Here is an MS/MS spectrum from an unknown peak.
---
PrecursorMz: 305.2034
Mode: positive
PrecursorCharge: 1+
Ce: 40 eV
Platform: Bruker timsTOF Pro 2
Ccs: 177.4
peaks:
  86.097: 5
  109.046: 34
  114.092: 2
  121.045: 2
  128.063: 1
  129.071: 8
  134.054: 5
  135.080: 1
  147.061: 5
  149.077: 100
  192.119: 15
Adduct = [M+H]+
Neutral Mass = 304.1951
Precursor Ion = C18H26FN2O+
Fragments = 192.119 C12H15FN+, 149.077 C10H10F+, 147.061 C10H8F+, 134.054 C9H7F+, 109.046 C7H6F+, 86.097 C5H12N+
Diagnostic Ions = 109.046 = fluorobenzyl
Formula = C18H25FN2O
Rdbe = 7
Groups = amide; secondary amine; benzene ring; piperidine; aryl fluoride
Smiles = CC(NC1CC(c2ccccc2F)C1)C(=O)N1CCCCC1
